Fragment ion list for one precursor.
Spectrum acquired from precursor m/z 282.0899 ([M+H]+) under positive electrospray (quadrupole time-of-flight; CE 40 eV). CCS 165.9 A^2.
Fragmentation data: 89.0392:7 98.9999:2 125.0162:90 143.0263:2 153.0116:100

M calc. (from [M+H]+): 282.0899 - 1.0073 = 281.0826 Da
Mass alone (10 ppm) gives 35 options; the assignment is C14H16ClNO3, error +2.7 ppm, RDBE 7.
The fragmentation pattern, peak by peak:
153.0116 C8H6ClO+, loss of C6H11NO2
125.0162 C7H6Cl+, loss of C7H11NO3; chlorobenzyl
89.0392 C7H5+, loss of C7H12ClNO3
Pretty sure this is 1-(3-chloro-5-methylbenzoyl)piperidine-4-carboxylic acid, C14H16ClNO3, SMILES Cc1cc(Cl)cc(C(=O)N2CCC(C(=O)O)CC2)c1.
